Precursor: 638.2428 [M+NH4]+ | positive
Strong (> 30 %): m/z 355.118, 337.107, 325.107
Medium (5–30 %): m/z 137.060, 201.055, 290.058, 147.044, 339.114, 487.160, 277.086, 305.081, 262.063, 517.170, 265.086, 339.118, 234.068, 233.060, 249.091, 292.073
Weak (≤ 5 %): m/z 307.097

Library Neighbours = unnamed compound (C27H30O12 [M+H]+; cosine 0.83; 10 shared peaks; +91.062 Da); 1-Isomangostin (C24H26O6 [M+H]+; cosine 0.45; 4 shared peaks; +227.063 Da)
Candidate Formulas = C23H38ClF4N6O3PS (+0.2 ppm), C37H33ClN2O5 (+1.9 ppm), C30H36O14 (-2.5 ppm), C25H35F3N6O5S2 (+4.4 ppm); 443 CHNOPSFCl formulas within 5 ppm
Formula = C30H36O14
Fragments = 355.118 C20H19O6+, 337.107 C20H17O5+, 325.107 C19H17O5+, 201.055 C12H9O3+, 137.060 C8H9O2+
Class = Phenylpropanoids and polyketides / 2-arylbenzofuran flavonoids
Smiles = COc1cc(C2Oc3c(OC)cc(C=CC(=O)OCC4OC(OC(C)(C)C(=O)O)C(O)C(O)C4O)cc3C2CO)ccc1O
Instrument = Orbitrap ID-X
Collision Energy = NCE 15/20/60 merged
